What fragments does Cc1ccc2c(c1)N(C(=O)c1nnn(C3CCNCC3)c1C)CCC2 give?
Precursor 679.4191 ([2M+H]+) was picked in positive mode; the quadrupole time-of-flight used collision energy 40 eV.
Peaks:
84.081;8 C5H10N+
188.107;14
229.134;35
257.141;43 C14H17N4O+
312.207;3
340.214;100 C19H26N5O+
CCS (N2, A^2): 266.0
